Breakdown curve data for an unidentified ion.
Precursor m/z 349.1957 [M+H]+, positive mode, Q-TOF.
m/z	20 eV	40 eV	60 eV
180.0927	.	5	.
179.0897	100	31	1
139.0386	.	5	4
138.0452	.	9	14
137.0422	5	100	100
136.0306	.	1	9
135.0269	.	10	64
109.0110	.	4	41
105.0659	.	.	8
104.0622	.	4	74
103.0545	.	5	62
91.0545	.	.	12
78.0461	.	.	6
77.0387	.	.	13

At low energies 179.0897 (C11H15S+) dominates the spectrum; 137.0422 (C8H9S+) does so at high energies.
Question: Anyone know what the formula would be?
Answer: C19H28N2O2S
Question: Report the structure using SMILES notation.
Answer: C(C)(C)Sc1ccc(C(C)NC(=O)C2CCN(C(C)=O)CC2)cc1
Question: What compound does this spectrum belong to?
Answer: 1-acetyl-N-{1-[4-(propan-2-ylsulfanyl)phenyl]ethyl}piperidine-4-carboxamide
